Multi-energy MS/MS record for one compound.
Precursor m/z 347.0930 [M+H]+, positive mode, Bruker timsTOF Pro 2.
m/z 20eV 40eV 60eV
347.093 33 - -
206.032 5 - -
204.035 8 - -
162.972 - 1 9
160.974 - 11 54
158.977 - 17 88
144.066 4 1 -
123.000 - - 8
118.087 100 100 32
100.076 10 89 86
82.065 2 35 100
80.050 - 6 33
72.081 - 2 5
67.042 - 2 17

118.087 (C5H12NO2+) is most intense at low collision energy but is overtaken by 82.065 (C5H8N+) at high collision energy.
Question: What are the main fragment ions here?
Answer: 158.977 C7H5Cl2+; 118.087 C5H12NO2+; 100.076 C5H10NO+; 82.065 C5H8N+; 80.050 C5H6N+; 67.042 C4H5N+
Question: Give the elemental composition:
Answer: C15H20Cl2N2O3
Question: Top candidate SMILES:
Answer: CC(CNC(=O)N1CC(O)CC1CO)c1c(Cl)cccc1Cl
